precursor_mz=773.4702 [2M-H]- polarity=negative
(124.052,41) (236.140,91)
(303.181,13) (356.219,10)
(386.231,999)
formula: C19H29N7O2
fragments: 386.231 C19H28N7O2-; 236.140 C12H18N3O2-; 124.052 C5H6N3O-
smiles: Cc1n[nH]c(C2CN(c3cc(NC4CCCOC4C(C)C)ncn3)CCO2)n1
instrument: Bruker timsTOF Pro 2
collision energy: 60 eV
ccs: 273.8
